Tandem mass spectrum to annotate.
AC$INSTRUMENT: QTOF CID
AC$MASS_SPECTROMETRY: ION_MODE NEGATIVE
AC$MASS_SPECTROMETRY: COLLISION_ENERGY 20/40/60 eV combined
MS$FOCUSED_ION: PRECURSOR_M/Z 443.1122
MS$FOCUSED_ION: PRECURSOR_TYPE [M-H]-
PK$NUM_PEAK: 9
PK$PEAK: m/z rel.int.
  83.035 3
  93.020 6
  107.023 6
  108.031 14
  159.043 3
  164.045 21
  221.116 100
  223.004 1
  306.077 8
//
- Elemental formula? C17H19F3N6O3S
- Which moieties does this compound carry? sulfonamide; benzene ring; trifluoromethyl
- Please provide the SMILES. FC(F)(F)c1cccc(CS(=O)(=O)NC(CC(C)C)c2nc(-c3nnc[nH]3)no2)c1
